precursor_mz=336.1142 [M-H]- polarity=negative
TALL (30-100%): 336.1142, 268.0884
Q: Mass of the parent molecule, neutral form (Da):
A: 337.1227
Q: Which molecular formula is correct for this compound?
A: C19H16FN3O2
Q: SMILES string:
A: Cc1nc2ccc(NC(=O)C3CC3)cc2c(=O)n1-c1ccc(F)cc1
Q: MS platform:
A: Orbitrap ID-X
Q: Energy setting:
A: NCE 45%
